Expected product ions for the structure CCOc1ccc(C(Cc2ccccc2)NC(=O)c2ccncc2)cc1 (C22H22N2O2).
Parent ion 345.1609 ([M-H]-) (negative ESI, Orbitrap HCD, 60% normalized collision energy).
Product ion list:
High (> 30 %):
225.0670
Mid (5–30 %):
118.0295, 121.0292
Low (≤ 5 %):
41.9980
